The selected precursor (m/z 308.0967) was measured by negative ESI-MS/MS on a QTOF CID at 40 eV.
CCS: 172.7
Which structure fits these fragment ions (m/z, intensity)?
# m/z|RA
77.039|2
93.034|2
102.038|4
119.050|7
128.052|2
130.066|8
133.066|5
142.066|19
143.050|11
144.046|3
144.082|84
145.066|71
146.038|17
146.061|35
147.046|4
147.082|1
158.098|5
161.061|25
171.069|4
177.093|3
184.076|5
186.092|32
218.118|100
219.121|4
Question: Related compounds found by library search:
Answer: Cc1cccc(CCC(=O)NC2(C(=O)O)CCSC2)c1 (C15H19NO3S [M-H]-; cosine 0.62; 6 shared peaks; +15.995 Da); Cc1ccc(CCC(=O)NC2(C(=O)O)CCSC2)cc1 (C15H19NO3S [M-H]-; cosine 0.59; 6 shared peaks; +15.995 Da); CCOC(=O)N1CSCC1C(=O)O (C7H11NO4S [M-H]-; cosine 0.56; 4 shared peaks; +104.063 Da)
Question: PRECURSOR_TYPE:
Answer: [M-H]-
Question: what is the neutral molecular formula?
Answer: C15H19NO4S
Question: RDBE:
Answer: 7
Question: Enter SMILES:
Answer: COc1ccccc1CCC(=O)NC1(C(=O)O)CCSC1
